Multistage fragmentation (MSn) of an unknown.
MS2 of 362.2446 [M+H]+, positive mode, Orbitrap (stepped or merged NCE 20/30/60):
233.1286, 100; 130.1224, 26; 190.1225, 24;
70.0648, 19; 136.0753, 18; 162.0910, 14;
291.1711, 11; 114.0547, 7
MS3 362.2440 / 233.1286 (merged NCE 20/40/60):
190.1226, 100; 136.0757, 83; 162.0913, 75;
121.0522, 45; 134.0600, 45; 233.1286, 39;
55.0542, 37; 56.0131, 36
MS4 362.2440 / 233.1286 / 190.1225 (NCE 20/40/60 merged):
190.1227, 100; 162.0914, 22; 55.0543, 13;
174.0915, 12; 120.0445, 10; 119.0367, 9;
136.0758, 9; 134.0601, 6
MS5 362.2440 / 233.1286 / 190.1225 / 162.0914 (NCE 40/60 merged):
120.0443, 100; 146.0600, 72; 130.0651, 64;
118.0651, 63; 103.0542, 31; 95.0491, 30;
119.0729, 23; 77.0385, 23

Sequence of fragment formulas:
C20H32N3O3+, minus C7H15NO gives C13H17N2O2+, minus CHNO gives C12H16NO+, minus C2H4 gives C10H12NO+
Which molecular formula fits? C20H31N3O3
What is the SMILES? COc1ccccc1N1CCC(NC(=O)N2CCCC2CC(C)O)CC1
